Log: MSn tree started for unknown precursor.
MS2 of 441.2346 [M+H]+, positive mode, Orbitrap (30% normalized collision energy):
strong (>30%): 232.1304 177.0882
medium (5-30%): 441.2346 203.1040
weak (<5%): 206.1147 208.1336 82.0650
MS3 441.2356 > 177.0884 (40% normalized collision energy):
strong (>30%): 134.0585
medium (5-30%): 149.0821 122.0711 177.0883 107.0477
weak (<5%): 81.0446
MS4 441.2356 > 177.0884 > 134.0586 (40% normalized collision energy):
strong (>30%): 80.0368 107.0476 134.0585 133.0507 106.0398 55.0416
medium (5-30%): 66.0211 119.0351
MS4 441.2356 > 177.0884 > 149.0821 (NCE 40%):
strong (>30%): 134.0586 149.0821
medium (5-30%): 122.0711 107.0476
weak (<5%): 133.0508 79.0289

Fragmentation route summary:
C21H29N8O3+ -(C14H20N2O3)-> C7H9N6+ -(CH3N2)-> C6H6N4+
C21H29N8O3+ -(C14H20N2O3)-> C7H9N6+ -(N2)-> C7H9N4+
Formula: C21H28N8O3
Smiles: COc1ccc(CCNC(=O)CN2CCN(c3ncnc4c3nnn4C)CC2)cc1OC
